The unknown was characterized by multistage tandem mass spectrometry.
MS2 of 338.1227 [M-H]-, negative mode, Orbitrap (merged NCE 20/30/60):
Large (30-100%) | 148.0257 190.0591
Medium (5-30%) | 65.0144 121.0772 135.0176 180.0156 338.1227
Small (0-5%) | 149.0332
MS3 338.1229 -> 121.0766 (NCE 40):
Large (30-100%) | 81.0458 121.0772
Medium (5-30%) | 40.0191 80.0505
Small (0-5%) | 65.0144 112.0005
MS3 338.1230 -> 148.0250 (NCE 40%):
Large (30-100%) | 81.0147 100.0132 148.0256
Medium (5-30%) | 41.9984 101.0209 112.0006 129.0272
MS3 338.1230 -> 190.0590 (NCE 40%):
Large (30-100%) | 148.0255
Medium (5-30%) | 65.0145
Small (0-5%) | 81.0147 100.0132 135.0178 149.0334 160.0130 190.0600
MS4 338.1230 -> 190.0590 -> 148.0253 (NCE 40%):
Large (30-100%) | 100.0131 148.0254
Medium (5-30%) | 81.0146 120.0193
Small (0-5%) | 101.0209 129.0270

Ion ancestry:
C15H15F3N5O- -(C8H6F3N3O)-> C7H9N2-
C15H15F3N5O- -(C10H12N3O)-> C5H3F3N2-
C15H15F3N5O- -(C8H8N2O)-> C7H7F3N3- -(C2H4N)-> C5H3F3N2-
Question: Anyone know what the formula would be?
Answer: C15H16F3N5O
Question: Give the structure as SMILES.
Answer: Cc1cc(NC(=O)N2CCn3nc(C(F)(F)F)cc3C2)cc(C)n1
